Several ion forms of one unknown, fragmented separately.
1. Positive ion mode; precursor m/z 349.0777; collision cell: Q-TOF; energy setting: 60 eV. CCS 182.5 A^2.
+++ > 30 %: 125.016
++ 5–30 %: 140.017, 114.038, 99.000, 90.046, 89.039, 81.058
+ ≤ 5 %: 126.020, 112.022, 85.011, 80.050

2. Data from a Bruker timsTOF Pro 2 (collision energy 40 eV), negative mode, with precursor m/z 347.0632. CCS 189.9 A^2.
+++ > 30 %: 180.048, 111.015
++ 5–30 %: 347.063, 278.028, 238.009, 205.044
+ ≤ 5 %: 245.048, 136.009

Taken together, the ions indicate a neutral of 348.0704 from 349.0777 as [M+H]+; 348.0705 from 347.0632 as [M-H]-.
Q: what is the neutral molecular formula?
C17H17ClN2O2S
Annotated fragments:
from the [M-H]- precursor, 278.028 C16H8NO2S-; 205.044 C10H9N2OS-; 180.048 C9H10NOS-; 111.015 C5H5NS-
Write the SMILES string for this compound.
Cc1cc(NC(=O)C2CC2)sc1C(=O)NCc1ccccc1Cl
